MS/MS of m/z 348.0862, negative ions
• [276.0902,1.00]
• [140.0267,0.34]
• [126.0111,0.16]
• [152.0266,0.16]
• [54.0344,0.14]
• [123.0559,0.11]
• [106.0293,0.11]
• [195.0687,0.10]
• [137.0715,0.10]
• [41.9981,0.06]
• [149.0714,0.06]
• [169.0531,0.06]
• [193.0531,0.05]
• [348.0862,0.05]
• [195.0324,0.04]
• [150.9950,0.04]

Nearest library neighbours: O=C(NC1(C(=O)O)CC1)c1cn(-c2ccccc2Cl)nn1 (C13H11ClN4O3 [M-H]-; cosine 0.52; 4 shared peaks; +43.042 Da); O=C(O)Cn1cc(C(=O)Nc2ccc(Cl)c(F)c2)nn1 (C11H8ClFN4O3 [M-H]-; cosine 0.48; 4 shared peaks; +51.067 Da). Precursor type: [M-H]-. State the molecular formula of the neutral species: C15H16ClN5O3. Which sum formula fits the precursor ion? C15H15ClN5O3-. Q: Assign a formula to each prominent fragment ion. 195.0687 C10H12ClN2-; 152.0266 C8H7ClN-; 140.0267 C7H7ClN-; 126.0111 C6H5ClN-; 54.0344 C3H4N-. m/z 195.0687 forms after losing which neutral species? C5H3N3O3. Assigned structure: O=C(O)Cn1cc(C(=O)N2CCN(c3cccc(Cl)c3)CC2)nn1. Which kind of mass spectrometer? Orbitrap ID-X. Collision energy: NCE 20.
